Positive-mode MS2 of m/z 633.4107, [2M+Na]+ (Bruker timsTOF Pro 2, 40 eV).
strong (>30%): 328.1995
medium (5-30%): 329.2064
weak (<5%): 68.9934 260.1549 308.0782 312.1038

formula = C17H27N3O2
fragments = 328.1995 C17H27N3NaO2+
rdbe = 6
groups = amide, pyrazole
name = N-{3-ethoxyspiro[3.5]nonan-1-yl}-1,5-dimethyl-1H-pyrazole-4-carboxamide
smiles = c1(C)c(C(=O)NC2CC(OCC)C23CCCCC3)cnn1C
